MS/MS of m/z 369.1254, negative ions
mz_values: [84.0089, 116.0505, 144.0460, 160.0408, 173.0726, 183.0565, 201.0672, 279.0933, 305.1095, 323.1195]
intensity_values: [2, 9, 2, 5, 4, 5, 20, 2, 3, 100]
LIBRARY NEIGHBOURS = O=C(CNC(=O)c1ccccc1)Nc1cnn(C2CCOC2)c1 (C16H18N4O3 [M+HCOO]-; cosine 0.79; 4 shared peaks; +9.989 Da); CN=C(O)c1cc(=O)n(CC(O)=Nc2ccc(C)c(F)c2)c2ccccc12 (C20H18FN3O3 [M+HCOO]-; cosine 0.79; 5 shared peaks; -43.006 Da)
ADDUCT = [M+HCOO]-
FORMULA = C19H17FN2O2
FRAGMENTS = 323.1195 C19H16FN2O2-; 201.0672 C11H9N2O2-; 116.0505 C8H6N-
SMILES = N#CCc1cccc(C(=O)N2CC(O)CC2c2cccc(F)c2)c1
INSTRUMENT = Bruker timsTOF Pro 2
COLLISION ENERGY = 20/40/60 eV combined
CCS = 179.1
